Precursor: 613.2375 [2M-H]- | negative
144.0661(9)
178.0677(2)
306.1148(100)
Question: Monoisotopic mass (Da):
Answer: 307.1220
Question: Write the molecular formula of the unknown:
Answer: C16H18FNO4
Question: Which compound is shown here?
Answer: 1-(5-fluoro-2,3-dihydro-1H-indene-1-carbonyl)-4-hydroxypiperidine-4-carboxylic acid
Question: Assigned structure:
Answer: O=C(C1CCc2cc(F)ccc21)N1CCC(O)(C(=O)O)CC1
Question: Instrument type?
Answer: Bruker timsTOF Pro 2
Question: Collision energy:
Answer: 40 eV
Question: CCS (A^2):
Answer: 247.2
